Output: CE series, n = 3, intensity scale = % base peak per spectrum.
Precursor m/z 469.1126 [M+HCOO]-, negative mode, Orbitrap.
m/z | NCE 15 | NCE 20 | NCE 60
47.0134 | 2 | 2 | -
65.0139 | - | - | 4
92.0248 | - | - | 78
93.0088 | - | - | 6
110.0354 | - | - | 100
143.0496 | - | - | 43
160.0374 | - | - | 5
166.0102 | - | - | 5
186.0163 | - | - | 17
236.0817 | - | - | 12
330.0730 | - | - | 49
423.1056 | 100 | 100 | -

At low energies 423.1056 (C22H14F3N4O2-) dominates the spectrum; 110.0354 (C4H4N3O-) does so at high energies.
Major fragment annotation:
423.1056 C22H14F3N4O2-; 143.0496 C10H7O-; 110.0354 C4H4N3O-; 92.0248 C4H2N3-
Which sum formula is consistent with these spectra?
C22H15F3N4O2
Structure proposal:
Nc1nccc(Oc2ccc3c(C(=O)Nc4cccc(C(F)(F)F)c4)cccc3c2)n1
